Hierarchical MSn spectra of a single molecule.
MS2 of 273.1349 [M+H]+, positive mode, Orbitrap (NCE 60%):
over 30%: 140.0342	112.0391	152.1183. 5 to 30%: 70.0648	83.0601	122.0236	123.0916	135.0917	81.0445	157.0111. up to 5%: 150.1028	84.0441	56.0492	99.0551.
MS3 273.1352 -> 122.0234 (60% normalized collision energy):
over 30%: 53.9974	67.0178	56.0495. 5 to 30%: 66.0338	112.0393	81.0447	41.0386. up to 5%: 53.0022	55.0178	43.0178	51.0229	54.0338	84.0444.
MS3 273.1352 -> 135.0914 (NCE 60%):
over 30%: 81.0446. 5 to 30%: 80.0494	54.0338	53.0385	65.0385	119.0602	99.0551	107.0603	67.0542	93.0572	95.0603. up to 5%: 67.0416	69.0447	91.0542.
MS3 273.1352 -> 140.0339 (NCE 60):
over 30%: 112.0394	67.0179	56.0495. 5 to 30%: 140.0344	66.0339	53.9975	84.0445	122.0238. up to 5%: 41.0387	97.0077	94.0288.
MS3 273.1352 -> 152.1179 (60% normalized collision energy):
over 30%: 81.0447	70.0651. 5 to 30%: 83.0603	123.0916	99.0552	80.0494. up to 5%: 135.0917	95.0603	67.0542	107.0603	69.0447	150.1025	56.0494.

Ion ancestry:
C14H17N4O2+ -(C8H13N3)-> C6H4NO2+
C14H17N4O2+ -(C6H6N2O2)-> C8H11N2+
C14H17N4O2+ -(C6H3NO2)-> C8H14N3+
From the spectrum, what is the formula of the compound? C14H16N4O2
Translate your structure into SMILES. O=C(c1ccc[nH]c1=O)N1CCCC(c2ccn[nH]2)C1
